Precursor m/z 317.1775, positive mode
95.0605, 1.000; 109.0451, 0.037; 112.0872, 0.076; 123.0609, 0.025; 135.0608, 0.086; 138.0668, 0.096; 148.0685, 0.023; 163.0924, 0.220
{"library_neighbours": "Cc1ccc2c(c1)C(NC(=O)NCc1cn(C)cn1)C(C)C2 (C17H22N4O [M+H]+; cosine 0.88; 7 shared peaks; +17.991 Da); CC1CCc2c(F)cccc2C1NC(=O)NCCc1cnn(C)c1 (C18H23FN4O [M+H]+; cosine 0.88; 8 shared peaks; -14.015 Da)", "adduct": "[M+H]+", "candidate_formulas": "C17H21FN4O (+0.9 ppm), C15H26FN2O2P (-4.3 ppm), C20H20N4 (+4.5 ppm); 26 CHNOPSFCl formulas within 10 ppm", "formula": "C17H21FN4O", "diagnostic_ions": "109.0451 = fluorobenzyl", "groups": "urea, benzene ring, imidazole, aryl fluoride", "smiles": "CC1CCc2c(F)cccc2C1NC(=O)NCc1nccn1C", "instrument": "Bruker timsTOF Pro 2", "collision_energy": "40 eV", "ccs": "177.3"}
